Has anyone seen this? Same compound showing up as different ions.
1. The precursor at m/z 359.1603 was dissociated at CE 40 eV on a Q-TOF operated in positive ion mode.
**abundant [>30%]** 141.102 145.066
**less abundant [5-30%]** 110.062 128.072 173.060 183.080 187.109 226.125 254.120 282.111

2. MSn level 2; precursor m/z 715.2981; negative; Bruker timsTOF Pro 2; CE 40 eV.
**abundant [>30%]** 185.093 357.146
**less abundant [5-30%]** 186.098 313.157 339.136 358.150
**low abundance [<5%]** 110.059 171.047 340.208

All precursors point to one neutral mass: 358.1530 from 359.1603 as [M+H]+, 358.1527 from 715.2981 as [2M-H]-.
Elemental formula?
C19H22N2O5
For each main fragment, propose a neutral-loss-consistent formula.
from the [M+H]+ precursor, 226.125 C15H16NO+, 187.109 C8H15N2O3+, 145.066 C10H9O+, 141.102 C7H13N2O+, 128.072 C6H10NO2+
2D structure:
CNC(=O)C1CCC(C(=O)O)N(C(=O)Cc2coc3ccc(C)cc23)C1
